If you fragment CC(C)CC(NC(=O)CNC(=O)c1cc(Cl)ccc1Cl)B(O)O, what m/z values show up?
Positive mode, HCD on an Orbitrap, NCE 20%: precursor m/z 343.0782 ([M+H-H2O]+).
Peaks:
* 343.0783/70
* 273.0000/4
* 228.9929/100
* 201.9821/26
* 172.9557/36
* 115.0923/85
* 71.0854/95
* 63.0247/3
* 43.0542/8
* 41.0386/2
